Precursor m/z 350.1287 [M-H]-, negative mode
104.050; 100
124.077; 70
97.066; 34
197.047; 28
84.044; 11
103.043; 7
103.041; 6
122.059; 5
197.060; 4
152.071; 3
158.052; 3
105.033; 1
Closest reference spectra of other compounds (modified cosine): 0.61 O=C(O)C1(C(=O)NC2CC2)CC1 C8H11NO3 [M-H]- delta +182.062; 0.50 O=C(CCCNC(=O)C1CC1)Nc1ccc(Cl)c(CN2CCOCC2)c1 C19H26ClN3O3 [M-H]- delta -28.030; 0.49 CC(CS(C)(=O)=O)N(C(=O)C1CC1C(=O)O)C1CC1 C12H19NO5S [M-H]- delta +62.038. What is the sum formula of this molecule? C17H22ClN3O3. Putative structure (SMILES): CN(C)C(=O)c1cc(NC(=O)CCCNC(=O)C2CC2)ccc1Cl. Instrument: Bruker timsTOF Pro 2. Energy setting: 60 eV. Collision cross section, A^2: 187.5.
